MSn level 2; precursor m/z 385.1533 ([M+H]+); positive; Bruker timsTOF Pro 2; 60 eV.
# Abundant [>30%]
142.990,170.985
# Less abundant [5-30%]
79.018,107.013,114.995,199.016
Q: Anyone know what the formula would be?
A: C18H25ClN2O5
Q: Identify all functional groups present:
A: amide; alcohol; benzene ring; piperidine; aryl chloride
Q: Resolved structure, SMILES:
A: CCCOc1c(Cl)cc(C(=O)N2CCCC(O)(C(N)=O)C2)cc1OCC
